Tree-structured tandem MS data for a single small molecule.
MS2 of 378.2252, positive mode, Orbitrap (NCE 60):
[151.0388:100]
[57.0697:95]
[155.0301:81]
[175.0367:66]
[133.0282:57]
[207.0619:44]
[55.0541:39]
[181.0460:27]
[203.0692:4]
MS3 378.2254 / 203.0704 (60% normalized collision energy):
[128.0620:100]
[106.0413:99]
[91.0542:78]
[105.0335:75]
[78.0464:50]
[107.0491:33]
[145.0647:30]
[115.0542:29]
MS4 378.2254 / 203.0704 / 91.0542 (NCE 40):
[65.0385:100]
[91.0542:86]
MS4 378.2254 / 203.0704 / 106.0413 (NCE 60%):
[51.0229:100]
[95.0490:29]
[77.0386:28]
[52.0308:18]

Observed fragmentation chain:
C19H31F3NO3+, minus C7H20F3N gives C12H11O3+
Anyone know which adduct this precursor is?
[M+H]+
What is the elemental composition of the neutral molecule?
C19H30F3NO3
Which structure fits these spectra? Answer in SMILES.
CCCCCCCOc1ccc(CCC(N)(CO)CO)cc1C(F)(F)F
Identity:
Amiselimod
